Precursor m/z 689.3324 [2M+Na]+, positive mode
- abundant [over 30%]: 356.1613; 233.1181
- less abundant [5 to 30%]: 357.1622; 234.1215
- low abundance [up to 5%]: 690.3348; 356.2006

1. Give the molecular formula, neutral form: C15H20FN7O
2. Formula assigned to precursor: C30H40F2N14NaO2+
3. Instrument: Bruker timsTOF Pro 2
4. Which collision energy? stepped 20/40/60 eV
5. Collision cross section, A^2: 238.4
